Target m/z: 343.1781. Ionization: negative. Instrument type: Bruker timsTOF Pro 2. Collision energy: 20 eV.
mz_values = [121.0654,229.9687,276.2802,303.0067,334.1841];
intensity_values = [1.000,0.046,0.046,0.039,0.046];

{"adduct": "[M-H]-", "candidate_formulas": "C11H30ClN6O2P (-0.8 ppm), C13H27F3N4OS (-1.1 ppm), C18H24N4O3 (+1.6 ppm), C16H29N2O4P (-3.2 ppm); 43 CHNOPSFCl formulas within 10 ppm", "formula": "C18H24N4O3", "fragments": "121.0654 C8H9O-", "smiles": "Cc1cc(C)cc(OCCC(=O)Nc2cnn(CC(=O)N(C)C)c2)c1"}
